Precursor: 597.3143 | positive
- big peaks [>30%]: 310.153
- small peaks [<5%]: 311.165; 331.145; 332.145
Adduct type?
[2M+Na]+
Composition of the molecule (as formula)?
C16H21N3O2
Main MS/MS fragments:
310.153 C16H21N3NaO2+
Which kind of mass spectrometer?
Bruker timsTOF Pro 2
Collision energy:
20 eV
CCS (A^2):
255.6
